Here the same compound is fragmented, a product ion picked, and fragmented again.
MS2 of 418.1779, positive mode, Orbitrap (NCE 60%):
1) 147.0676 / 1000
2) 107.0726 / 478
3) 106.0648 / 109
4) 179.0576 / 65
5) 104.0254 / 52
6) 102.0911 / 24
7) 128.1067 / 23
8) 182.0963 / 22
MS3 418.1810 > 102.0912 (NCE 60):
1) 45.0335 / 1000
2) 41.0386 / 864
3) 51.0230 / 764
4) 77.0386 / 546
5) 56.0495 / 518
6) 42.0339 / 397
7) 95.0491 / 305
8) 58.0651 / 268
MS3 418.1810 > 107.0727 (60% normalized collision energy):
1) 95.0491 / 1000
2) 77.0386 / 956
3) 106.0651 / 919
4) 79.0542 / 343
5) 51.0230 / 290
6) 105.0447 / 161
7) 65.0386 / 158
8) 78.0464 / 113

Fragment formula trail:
C21H28N3O4S+ -(C16H16N2O3S)-> C5H12NO+
C21H28N3O4S+ -(C14H19N2O4S)-> C7H9N+
Adduct	[M+H]+
Formula	C21H27N3O4S
Smiles	CC1CN(CCNC(=O)c2cccc(S(=O)(=O)N(C)c3ccccc3)c2)CCO1
